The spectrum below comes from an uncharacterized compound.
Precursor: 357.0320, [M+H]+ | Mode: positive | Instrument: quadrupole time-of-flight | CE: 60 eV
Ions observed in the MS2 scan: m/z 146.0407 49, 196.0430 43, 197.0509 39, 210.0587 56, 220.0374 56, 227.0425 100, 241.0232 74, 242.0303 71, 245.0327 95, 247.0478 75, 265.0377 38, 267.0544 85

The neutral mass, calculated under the [M+H]+ assumption, is 357.0320 - 1.0073 = 356.0247 Da.
166 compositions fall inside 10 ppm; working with C15H8F4N2O2S (+1.3 ppm; RDBE 11).
Assigned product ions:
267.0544 C13H7F4N2+, loss of C2H2O2S
265.0377 C13H5F4N2+, loss of C2H4O2S
247.0478 C13H6F3N2+, loss of C2H3FO2S
241.0232 C13H6FN2S+, loss of C2H3F3O2
220.0374 C12H5F3N+, loss of C3H4FNO2S
197.0509 C12H6FN2+, loss of C3H3F3O2S
196.0430 C12H5FN2+, loss of C3H4F3O2S
Parts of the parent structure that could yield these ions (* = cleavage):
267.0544 *c1nc(-c2ccc(F)cc2)cc(C(F)(F)F)c1C#N
265.0377 *c1nc(-c2ccc(F)cc2)cc(C(F)(F)F)c1C#N
241.0232 *CSc1nc(-c2ccc(F)cc2)cc(*)c1C#N
197.0509 *c1cc(-c2ccc(F)cc2)nc(*)c1C#N
These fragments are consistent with 2-{[3-cyano-6-(4-fluorophenyl)-4-(trifluoromethyl)pyridin-2-yl]sulfanyl}acetic acid, C15H8F4N2O2S (N#Cc1c(C(F)(F)F)cc(-c2ccc(F)cc2)nc1SCC(=O)O).
